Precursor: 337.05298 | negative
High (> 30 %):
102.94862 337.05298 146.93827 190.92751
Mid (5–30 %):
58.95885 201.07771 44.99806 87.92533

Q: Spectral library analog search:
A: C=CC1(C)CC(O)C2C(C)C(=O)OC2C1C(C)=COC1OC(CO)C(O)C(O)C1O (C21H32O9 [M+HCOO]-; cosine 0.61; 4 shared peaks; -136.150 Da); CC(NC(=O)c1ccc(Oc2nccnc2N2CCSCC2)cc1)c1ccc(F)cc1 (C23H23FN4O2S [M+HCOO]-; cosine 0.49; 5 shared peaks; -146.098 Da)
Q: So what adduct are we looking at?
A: [M+Cl]-
Q: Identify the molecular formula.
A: C14H14N4O2S
Q: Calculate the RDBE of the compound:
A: 10
Q: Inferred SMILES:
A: O=C(CC1CSc2nccc(=O)n21)NCc1cccnc1
Q: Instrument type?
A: Orbitrap ID-X, MSn scans merged into one pseudo-MS2
Q: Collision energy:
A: NCE 15/20/40/60 merged
